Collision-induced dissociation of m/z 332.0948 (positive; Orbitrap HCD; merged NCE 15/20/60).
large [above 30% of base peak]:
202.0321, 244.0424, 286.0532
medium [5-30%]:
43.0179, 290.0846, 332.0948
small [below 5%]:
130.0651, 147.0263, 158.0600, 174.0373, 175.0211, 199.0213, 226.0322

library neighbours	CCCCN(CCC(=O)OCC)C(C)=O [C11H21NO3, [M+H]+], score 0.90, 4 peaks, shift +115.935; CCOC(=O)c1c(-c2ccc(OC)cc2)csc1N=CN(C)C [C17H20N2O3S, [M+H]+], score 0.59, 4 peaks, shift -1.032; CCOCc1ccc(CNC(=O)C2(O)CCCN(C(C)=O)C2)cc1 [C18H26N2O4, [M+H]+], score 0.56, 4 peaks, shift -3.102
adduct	[M+H]+
candidate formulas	C17H17NO4S (-0.9 ppm), C11H18N5O3PS (+2.2 ppm), C10H23ClN3O3PS (-3.3 ppm); 35 CHNOPSFCl formulas within 5 ppm
formula	C17H17NO4S
fragments	290.0846 C15H16NO3S+, 286.0532 C15H12NO3S+, 244.0424 C13H10NO2S+, 43.0179 C2H3O+
neutral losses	C2H2O (ketene) to 290.0846; C2H6O (ethanol) to 286.0532
smiles	CCOC(=O)c1c(NC(C)=O)sc(C(C)=O)c1-c1ccccc1
